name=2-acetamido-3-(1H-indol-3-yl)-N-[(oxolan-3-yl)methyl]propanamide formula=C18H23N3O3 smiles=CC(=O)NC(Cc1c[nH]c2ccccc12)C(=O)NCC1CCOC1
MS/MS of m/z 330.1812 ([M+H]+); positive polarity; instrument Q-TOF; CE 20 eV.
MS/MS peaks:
102.092 33 (C5H12NO+); 159.092 15 (C10H11N2+)
187.087 18 (C11H11N2O+); 201.103 100 (C12H13N2O+)
229.097 55 (C13H13N2O2+); 330.181 7 (C18H24N3O3+)
Collision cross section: 175.8
